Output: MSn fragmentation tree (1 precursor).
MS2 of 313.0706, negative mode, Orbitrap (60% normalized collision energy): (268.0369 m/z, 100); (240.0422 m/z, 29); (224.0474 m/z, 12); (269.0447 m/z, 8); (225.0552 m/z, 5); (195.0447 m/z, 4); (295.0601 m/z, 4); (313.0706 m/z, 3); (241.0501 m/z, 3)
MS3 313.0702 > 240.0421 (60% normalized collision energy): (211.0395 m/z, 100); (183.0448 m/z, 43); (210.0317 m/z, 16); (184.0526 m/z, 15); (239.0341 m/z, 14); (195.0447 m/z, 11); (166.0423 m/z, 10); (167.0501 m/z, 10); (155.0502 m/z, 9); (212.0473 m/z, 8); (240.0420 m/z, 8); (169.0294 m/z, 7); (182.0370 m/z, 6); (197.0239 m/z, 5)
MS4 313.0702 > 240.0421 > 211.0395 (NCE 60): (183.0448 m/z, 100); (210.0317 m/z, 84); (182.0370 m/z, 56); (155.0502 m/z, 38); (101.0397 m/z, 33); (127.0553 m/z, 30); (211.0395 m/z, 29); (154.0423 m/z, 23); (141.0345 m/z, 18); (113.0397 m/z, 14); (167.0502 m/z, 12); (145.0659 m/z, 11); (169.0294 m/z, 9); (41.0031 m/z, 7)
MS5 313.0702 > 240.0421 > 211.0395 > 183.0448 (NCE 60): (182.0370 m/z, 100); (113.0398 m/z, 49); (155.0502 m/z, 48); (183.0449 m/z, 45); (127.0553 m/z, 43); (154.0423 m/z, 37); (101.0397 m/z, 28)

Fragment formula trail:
C17H13O6- -(C3H5O2)-> C14H8O4- -(CHO)-> C13H7O3- -(CO)-> C12H7O2-
1. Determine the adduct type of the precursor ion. [M-H]-
2. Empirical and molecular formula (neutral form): C17H14O6
3. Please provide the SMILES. CC(O)Cc1cc(O)c2c(c1)C(=O)c1cc(O)cc(O)c1C2=O
4. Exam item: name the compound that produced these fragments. 1,3,8-trihydroxy-6-[(2S)-2-hydroxypropyl]anthracene-9,10-dione
